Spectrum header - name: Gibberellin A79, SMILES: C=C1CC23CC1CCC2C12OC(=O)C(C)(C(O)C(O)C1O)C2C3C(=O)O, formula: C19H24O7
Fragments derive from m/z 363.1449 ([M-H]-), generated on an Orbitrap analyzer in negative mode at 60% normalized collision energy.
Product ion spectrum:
(44.9978,22)(CHO2-) (58.0056,45)(C2H2O2-) (59.0135,25)(C2H3O2-) (73.0291,61)(C3H5O2-) (147.0813,26)(C10H11O-) (171.0811,53)(C12H11O-) (185.0966,51)(C13H13O-) (213.1274,15)(C15H17O-) (215.1432,100)(C15H19O-) (229.1592,21)(C16H21O-) (237.1268,14)(C17H17O-) (239.1431,42)(C17H19O-)
